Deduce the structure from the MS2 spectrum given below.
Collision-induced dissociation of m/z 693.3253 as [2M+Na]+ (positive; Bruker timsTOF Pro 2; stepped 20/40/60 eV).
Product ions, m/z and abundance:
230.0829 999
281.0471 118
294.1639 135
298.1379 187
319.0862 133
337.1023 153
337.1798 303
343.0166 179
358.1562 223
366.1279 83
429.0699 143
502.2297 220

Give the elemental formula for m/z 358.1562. C17H25N3NaO2S+. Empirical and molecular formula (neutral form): C17H25N3O2S. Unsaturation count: 7. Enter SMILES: CC(=O)N(C1CCC1)C1CCCN(C(=O)c2csnc2C)CC1.
